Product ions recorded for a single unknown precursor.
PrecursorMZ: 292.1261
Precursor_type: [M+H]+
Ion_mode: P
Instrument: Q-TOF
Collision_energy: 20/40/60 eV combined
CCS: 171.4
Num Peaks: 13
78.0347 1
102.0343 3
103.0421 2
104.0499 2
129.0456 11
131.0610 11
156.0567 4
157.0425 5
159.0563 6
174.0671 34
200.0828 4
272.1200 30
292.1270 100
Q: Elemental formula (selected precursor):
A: C15H16F2N3O+
Q: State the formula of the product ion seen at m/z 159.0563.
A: C9H7N2O+
Q: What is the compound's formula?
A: C15H15F2N3O
Q: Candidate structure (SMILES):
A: O=C(NC1CCC(F)(F)CC1)c1ccnc2ccncc12
